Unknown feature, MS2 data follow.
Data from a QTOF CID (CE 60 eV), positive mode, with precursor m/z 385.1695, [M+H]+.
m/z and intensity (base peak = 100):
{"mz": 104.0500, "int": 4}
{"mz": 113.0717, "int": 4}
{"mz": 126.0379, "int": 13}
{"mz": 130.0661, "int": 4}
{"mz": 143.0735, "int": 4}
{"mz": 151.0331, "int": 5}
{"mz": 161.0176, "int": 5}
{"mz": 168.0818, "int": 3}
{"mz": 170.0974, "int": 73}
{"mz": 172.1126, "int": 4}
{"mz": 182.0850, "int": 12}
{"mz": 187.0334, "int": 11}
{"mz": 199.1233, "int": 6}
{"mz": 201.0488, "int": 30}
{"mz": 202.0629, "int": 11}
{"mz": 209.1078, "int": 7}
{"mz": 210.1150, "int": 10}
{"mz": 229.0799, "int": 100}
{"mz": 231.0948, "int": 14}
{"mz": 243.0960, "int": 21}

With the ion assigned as [M+H]+, the free molecule has mass 385.1695 - 1.0073 = 384.1622.
There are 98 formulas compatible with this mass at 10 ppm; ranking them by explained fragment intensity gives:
C20H24N4O2S +0.6 ppm, 100%
C17H25FN4O3S -2.4 ppm, 100%
C18H29N2O3PS -3.7 ppm, 98%
C11H26FN8O2PS +0.3 ppm, 95%
Rather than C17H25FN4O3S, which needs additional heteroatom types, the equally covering C20H24N4O2S is selected (+0.6 ppm, RDBE 11).
Here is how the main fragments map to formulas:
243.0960 C14H15N2S+, loss of C6H10N2O2
231.0948 C13H15N2S+, loss of C7H10N2O2
229.0799 C13H13N2S+, loss of C7H12N2O2
201.0488 C11H9N2S+, loss of C9H16N2O2
187.0334 C10H7N2S+, loss of C10H18N2O2
182.0850 C12H10N2+, loss of C8H15N2O2S
126.0379 C6H8NS+, loss of C14H17N3O2
Formula C20H24N4O2S - structure O=C(CSc1nc2c(n1-c1ccccc1)CCCC2)NC1CCCNC1=O.
Similar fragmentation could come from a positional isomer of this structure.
